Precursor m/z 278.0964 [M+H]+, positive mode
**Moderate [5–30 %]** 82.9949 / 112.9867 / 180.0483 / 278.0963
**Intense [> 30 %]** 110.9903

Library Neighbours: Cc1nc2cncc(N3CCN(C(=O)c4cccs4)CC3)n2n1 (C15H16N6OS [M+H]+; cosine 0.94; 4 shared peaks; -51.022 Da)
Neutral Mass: 277.0885
Candidate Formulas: C13H15N3O2S (+2.3 ppm), C12H20ClNO2S (-4.3 ppm), C6H15F3N5O2P (-8.7 ppm), C7H15ClF3N5O (-9.4 ppm); 31 CHNOPSFCl formulas within 10 ppm
Formula: C13H15N3O2S
Smiles: CCc1nc(C2CCCN2C(=O)c2ccsc2)no1
Instrument: Bruker timsTOF Pro 2
Collision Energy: 20/40/60 eV combined
Ccs: 159.2
